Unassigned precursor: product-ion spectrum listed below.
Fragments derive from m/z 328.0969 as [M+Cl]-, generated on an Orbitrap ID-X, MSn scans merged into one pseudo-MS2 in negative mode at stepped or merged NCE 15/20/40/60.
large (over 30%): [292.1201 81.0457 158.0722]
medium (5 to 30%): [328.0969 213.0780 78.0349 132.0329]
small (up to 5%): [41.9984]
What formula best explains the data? C16H15N5O. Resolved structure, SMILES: c1ncccc1C(=O)NCc1ccc(-n2ccnc2C)nc1.
